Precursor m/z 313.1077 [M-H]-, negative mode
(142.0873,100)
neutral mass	314.1146
candidate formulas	C13H19ClN4O3 (+1.3 ppm), C11H15FN6O4 (+3.5 ppm), C11H24ClN2O4P (-4.0 ppm), C11H23O8P (+6.1 ppm), C10H19FN2O8 (+7.7 ppm); 52 CHNOPSFCl formulas within 10 ppm
formula	C13H19ClN4O3
name	1-{[(4-chloro-1-methyl-1H-pyrazol-3-yl)methyl]carbamoyl}-5-methylpiperidine-3-carboxylic acid
smiles	CC1CC(C(=O)O)CN(C(=O)NCc2nn(C)cc2Cl)C1
instrument	Bruker timsTOF Pro 2
collision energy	40 eV
ccs	170.5
